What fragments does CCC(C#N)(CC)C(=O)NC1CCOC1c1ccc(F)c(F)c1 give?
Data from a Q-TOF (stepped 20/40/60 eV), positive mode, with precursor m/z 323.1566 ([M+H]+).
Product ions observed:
305.1470 (I=999)
127.0364 (I=965)
183.0621 (I=489)
165.0516 (I=402)
323.1571 (I=287)
293.1472 (I=238)
182.0787 (I=209)
96.0816 (I=170)
145.0450 (I=112)
164.0439 (I=109)
141.1032 (I=95)
277.1164 (I=72)
153.0511 (I=67)
141.0152 (I=58)
181.0707 (I=55)
133.0452 (I=45)
155.0672 (I=43)
115.0545 (I=37)
155.0310 (I=32)
101.0198 (I=31)
CCS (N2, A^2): 174.5
